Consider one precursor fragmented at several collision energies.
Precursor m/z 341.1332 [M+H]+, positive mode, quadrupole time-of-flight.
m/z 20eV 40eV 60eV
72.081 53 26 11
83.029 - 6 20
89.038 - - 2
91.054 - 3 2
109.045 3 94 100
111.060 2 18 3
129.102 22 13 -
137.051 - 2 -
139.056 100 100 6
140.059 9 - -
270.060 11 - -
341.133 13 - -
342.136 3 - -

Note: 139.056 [C8H8FO+] is the top peak at low CE, replaced by 109.045 [C7H6F+] once the energy is high.
Which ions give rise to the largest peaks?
270.060 C12H13FNO3S+; 139.056 C8H8FO+; 129.102 C6H13N2O+; 111.060 C7H8F+; 109.045 C7H6F+; 83.029 C5H4F+; 72.081 C4H10N+
Determine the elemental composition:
C16H21FN2O3S
In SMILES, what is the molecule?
COc1ccc(F)cc1CSCC(=O)NCC(=O)N1CCCC1
